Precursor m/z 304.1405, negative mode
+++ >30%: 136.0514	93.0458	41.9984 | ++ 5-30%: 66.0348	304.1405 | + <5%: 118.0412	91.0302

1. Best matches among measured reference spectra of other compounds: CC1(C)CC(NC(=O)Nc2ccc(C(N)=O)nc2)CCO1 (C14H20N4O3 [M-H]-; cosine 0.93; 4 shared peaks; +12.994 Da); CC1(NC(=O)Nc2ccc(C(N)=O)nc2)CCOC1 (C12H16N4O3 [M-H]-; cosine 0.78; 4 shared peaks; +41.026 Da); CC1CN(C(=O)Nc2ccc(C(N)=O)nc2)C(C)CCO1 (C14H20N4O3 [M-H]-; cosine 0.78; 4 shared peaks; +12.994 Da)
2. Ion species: [M-H]-
3. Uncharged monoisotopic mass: 305.1488
4. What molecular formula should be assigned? C14H19N5O3
5. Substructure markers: 41.9984 = cyanate
6. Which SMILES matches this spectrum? CCC(=O)N1CCC(NC(=O)Nc2ccc(C(N)=O)nc2)C1
7. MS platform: Orbitrap ID-X, MSn scans merged into one pseudo-MS2
8. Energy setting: NCE 15/20/30/40/60 merged
